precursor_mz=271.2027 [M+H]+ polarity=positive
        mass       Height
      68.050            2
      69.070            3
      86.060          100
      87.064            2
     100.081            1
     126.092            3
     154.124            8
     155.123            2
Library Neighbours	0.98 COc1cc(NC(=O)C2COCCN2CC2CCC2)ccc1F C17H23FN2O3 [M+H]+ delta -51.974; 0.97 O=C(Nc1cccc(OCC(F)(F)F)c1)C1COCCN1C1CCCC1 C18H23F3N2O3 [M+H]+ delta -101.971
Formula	C14H26N2O3
Fragments	154.124 C9H16NO+; 86.060 C4H8NO+
Groups	amide, alcohol, tertiary amine, morpholine
Smiles	CC(C)(O)CNC(=O)C1COCCN1CC1CCC1
Instrument	Bruker timsTOF Pro 2
Collision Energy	60 eV
